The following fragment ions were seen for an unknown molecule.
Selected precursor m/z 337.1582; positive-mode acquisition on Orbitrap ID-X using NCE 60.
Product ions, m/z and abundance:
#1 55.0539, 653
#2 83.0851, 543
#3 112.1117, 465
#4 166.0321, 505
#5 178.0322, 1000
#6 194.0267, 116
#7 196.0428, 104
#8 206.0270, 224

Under [M+H]+, neutral M equals 337.1582 - 1.0073 = 336.1509 Da.
Even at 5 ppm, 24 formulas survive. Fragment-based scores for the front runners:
C17H24N2O3S +0.5 ppm, 100%
C18H17FN6 +3.1 ppm, 58%
C11H25N6O2PS +3.5 ppm, 63%
Result: C17H24N2O3S explains the most MS/MS signal at +0.5 ppm, RDBE 7.
Working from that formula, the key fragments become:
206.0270 C10H8NO2S+, loss of C7H17NO
196.0428 C9H10NO2S+, loss of C8H15NO
194.0267 C9H8NO2S+, loss of C8H17NO
178.0322 C9H8NOS+, loss of C8H17NO2
166.0321 C8H8NOS+, loss of C9H17NO2
112.1117 C7H14N+, loss of C10H11NO3S
83.0851 C6H11+, loss of C11H14N2O3S
55.0539 C4H7+, loss of C13H18N2O3S
Substructures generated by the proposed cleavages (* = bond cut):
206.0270 *CC(=O)Nc1sc2c(c1C(*)=O)CCC2
196.0428 *Nc1sc2c(c1C(=O)OC)CCC2
194.0267 *Nc1sc2c(c1C(=O)OC)CCC2
178.0322 *CC(=O)Nc1sc2c(c1*)CCC2
The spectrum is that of methyl 2-{[(cyclohexylamino)acetyl]amino}-5,6-dihydro-4H-cyclopenta[b]thiophene-3-carboxylate, C17H24N2O3S, SMILES COC(=O)c1c(NC(=O)CNC2CCCCC2)sc2c1CCC2.
